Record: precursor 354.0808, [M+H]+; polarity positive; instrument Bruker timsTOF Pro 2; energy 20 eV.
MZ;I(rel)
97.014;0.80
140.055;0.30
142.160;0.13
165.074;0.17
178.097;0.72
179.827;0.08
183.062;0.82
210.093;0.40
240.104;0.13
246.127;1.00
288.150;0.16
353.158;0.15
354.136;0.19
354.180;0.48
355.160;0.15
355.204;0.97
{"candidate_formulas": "C16H16FNO5S (+0.6 ppm), C10H17FN5O4PS (+3.5 ppm), C13H14F3NO7 (+3.6 ppm); 109 CHNOPSFCl formulas within 10 ppm", "formula": "C16H16FNO5S", "smiles": "O(C)c1ccc(CC(=O)O)cc1S(=O)(=O)Nc1cc(C)ccc1F"}
